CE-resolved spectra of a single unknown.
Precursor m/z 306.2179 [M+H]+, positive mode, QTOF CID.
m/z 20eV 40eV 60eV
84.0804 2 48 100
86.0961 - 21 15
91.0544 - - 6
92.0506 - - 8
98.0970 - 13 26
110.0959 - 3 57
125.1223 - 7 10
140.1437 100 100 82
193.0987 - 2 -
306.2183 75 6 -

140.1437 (C9H18N+) is most intense at low collision energy but is overtaken by 84.0804 (C5H10N+) at high collision energy.
Fragments: 140.1437 C9H18N+, 110.0959 C7H12N+, 98.0970 C6H12N+, 86.0961 C5H12N+, 84.0804 C5H10N+
Formula: C17H27N3O2
Smiles: CC(C)CN1CCC(Nc2cccc(NC(=O)CO)c2)CC1
